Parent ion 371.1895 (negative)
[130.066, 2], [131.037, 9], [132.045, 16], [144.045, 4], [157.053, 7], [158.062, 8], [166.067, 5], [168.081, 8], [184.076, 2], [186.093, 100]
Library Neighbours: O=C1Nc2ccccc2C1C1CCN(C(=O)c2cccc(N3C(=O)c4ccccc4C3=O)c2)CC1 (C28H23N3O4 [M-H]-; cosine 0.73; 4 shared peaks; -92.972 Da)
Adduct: [M-H]-
Neutral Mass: 372.1962
Candidate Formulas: C20H25FN4O2 (+1.7 ppm), C10H23F3N10O2 (+2.7 ppm), C17H31F3O3S (+5.8 ppm), C15H28N6O3S (+6.5 ppm); 63 CHNOPSFCl formulas within 10 ppm
Formula: C20H25FN4O2
Smiles: COCc1nc2n(n1)CC(NC(=O)C1(c3ccccc3F)CCCC1)CC2
Instrument: Bruker timsTOF Pro 2
Collision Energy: 60 eV
Ccs: 192.2
